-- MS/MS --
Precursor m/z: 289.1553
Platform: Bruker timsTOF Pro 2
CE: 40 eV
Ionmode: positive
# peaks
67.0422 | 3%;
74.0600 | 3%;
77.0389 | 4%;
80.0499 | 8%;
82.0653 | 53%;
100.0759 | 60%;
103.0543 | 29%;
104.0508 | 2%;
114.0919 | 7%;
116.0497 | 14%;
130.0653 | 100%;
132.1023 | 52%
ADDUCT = [M+H]+
NEUTRAL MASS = 288.1474
FORMULA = C16H20N2O3
FRAGMENTS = 130.0653 C9H8N+, 100.0759 C5H10NO+, 82.0653 C5H8N+
SMILES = COC1CC(CO)N(C(=O)CCc2ccc(C#N)cc2)C1
